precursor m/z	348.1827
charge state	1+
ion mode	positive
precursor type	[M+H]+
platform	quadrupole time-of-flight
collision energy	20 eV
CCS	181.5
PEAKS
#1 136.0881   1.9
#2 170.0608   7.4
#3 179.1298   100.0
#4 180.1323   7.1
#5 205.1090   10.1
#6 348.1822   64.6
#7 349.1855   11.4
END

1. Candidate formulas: C20H21N5O (+2.3 ppm), C18H26N3O2P (-2.4 ppm), C12H28ClF2N5S (+9.3 ppm); 39 CHNOPSFCl formulas within 10 ppm
2. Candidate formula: C20H21N5O
3. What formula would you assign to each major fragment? 205.1090 C10H13N4O+, 179.1298 C9H15N4+, 170.0608 C11H8NO+
4. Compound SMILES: O=C(c1ccc(-c2ccccc2)[nH]1)N1CCCN(c2cccnn2)CC1
